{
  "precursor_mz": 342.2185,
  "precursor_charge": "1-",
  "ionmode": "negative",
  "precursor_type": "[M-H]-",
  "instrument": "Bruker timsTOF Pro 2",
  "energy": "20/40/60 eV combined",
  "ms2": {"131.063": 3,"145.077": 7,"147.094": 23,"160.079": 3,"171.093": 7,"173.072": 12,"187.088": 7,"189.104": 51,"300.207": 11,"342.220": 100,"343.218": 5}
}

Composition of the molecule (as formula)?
C20H29N3O2
Proposed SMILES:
CC(=O)Nc1cccc2c1CCN(C(=O)NC1CCCCCCC1)C2
